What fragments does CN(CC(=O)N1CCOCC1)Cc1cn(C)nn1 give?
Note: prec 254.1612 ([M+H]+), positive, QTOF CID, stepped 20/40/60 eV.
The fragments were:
**abundant, above 30% of base peak** 111.0924 139.0986
**less abundant, 5-30%** 100.0766 114.0557 159.1138 171.1140 226.1557 254.1617
**low abundance, below 5%** 70.0664 88.0768 110.0846 185.1294
CCS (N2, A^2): 157.6
